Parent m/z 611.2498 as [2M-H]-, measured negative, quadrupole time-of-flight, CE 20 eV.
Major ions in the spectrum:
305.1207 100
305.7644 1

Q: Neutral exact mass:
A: 306.1292
Q: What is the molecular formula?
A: C15H16F2N4O
Q: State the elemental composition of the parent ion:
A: C30H31F4N8O2-
